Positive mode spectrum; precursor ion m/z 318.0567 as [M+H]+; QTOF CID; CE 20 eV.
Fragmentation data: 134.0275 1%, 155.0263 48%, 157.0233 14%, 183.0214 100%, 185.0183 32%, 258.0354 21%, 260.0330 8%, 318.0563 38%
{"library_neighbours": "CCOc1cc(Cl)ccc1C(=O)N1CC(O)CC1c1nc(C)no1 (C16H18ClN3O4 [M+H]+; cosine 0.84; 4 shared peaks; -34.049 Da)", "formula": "C13H16ClNO4S", "fragments": "258.0354 C11H13ClNO2S+; 183.0214 C9H8ClO2+; 155.0263 C8H8ClO+", "smiles": "COC(=O)C(c1cccc(Cl)c1)N1CCS(=O)(=O)CC1"}
